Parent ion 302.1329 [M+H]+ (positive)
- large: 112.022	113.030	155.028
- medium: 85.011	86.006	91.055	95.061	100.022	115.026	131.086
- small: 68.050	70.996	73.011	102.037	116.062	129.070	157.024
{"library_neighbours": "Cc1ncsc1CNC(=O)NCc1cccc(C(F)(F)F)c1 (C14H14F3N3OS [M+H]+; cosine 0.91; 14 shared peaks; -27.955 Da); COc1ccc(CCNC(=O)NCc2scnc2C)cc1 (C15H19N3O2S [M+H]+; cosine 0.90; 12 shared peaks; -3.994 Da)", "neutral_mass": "301.1249", "formula": "C16H19N3OS", "fragments": "155.028 C6H7N2OS+; 131.086 C10H11+; 113.030 C5H7NS+; 112.022 C5H6NS+; 100.022 C4H6NS+; 95.061 C5H7N2+; 91.055 C7H7+; 86.006 C3H4NS+", "smiles": "Cc1ncsc1CNC(=O)NC1CCc2ccccc2C1", "instrument": "Bruker timsTOF Pro 2", "collision_energy": "60 eV", "ccs": "179.7"}
